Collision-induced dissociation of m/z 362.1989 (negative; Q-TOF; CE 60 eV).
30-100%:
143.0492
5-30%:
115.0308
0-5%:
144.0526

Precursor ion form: [M-H]-. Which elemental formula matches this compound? C21H25N5O. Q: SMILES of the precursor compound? CC(C)N(C)Cc1ccccc1CNC(=O)c1ccc(-c2ncn[nH]2)cc1.
